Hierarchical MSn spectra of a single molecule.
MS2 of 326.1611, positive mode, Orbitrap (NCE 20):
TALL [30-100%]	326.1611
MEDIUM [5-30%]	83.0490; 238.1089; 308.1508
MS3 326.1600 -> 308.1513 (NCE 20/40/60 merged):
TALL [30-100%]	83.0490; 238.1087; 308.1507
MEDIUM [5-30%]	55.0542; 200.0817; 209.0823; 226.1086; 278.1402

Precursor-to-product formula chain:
C17H20N5O2+ -(H2O)-> C17H18N5O+
ADDUCT	[M+H]+
FORMULA	C17H19N5O2
SMILES	Cc1nc(NCC2(O)CCOC2)c2cnn(-c3ccccc3)c2n1
